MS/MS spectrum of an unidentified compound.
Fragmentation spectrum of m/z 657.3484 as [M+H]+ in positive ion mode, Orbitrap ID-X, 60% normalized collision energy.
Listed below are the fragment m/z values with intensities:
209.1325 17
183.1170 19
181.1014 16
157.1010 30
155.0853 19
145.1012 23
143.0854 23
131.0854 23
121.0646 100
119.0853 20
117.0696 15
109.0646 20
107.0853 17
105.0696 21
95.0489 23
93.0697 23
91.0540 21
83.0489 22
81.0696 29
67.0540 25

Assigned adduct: [M+H]+. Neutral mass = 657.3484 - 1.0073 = 656.3411 Da.
297 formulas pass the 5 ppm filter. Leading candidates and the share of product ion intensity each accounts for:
C28H49N8O8P 0.0 ppm, 100%
C36H55Cl2FO5 +0.1 ppm, 100%
C33H52O13 +0.5 ppm, 100%
Rather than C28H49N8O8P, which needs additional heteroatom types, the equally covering C33H52O13 is selected (+0.5 ppm, RDBE 8).
With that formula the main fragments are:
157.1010 C12H13+, loss of C21H40O13
143.0854 C11H11+, loss of C22H42O13
131.0854 C10H11+, loss of C23H42O13
121.0646 C8H9O+, loss of C25H44O12
95.0489 C6H7O+, loss of C27H46O12
81.0696 C6H9+, loss of C27H44O13
67.0540 C5H7+, loss of C28H46O13
The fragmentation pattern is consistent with CC(O)(C(=O)C1CC1(CO)COC1OC(CO)C(O)C(O)C1O)C1C(O)CC2C3CC=C4CC(O)CC(O)C4(C)C3C(O)CC21C, formula C33H52O13.
Class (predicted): Steroidal glycosides
